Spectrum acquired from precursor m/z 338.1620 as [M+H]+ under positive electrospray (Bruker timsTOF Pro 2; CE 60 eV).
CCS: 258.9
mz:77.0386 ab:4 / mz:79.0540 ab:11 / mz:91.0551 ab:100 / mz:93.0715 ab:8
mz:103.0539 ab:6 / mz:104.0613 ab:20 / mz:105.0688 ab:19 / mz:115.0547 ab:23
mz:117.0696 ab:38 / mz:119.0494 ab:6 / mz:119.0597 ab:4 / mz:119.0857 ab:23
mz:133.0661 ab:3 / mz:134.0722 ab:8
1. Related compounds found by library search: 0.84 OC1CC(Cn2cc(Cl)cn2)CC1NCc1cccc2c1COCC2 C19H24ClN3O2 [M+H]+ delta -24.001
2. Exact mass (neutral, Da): 337.1539
3. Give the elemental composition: C18H19N5O2
4. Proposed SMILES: COc1ccc(C)cc1C(C)NC(=O)c1ccccc1-n1cnnn1
5. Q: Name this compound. N-[1-(2-methoxy-5-methylphenyl)ethyl]-2-(1H-1,2,3,4-tetrazol-1-yl)benzamide
